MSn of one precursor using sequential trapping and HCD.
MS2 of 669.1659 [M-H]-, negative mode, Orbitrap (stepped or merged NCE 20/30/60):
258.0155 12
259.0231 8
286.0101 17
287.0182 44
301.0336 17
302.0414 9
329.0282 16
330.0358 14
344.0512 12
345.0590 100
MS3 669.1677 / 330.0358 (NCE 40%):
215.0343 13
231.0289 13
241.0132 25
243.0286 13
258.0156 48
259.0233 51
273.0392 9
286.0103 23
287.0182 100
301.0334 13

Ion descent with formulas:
C29H33O18-, minus C13H23O10 gives C16H10O8-
FORMULA	C29H34O18
NP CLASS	Shikimates and Phenylpropanoids > Flavonoids
SMILES	COc1cc(-c2oc3cc(O)c(OC)c(O)c3c(=O)c2OC2OC(COC3OC(CO)C(O)C(O)C3O)C(O)C(O)C2O)ccc1O
NAME	Spinacetin 3-gentiobioside
